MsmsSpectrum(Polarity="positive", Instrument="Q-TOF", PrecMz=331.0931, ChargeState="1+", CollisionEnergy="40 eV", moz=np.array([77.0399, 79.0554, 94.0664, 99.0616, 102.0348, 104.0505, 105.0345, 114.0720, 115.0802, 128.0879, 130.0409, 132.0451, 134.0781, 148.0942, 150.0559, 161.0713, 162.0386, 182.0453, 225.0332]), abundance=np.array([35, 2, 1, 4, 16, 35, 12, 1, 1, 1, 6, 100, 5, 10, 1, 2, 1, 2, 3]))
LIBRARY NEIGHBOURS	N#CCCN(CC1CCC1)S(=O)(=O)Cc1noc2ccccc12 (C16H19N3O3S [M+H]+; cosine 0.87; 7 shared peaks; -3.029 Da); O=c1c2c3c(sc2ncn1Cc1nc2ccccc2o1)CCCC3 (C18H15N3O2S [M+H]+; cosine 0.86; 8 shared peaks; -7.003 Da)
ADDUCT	[M+H]+
NEUTRAL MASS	330.0850
FORMULA	C14H16F2N2O3S
FRAGMENTS	134.0781 C6H10F2N+; 99.0616 C6H8F+
RDBE	7
GROUPS	sulfonamide; benzene ring; piperidine
SMILES	C1C(C)C(F)(F)CCN1S(=O)(=O)Cc1noc2ccccc12
